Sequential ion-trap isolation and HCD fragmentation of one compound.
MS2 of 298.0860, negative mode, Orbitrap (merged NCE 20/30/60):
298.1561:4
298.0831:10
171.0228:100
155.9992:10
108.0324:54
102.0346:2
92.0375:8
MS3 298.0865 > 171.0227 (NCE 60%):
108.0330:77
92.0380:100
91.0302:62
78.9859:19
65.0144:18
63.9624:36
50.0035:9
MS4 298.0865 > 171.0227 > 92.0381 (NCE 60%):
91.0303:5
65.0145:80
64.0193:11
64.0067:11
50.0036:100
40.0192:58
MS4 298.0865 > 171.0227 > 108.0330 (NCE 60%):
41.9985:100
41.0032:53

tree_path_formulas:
C12H16N3O4S- -(C6H9NO2)-> C6H7N2O2S- -(CH3O2S)-> C5H4N2-
C12H16N3O4S- -(C6H9NO2)-> C6H7N2O2S- -(CH3OS)-> C5H4N2O-
{"adduct": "[M-H]-", "formula": "C12H17N3O4S", "smiles": "CS(=O)(=O)c1ccc(NC(=O)NC2CCOCC2)cn1"}
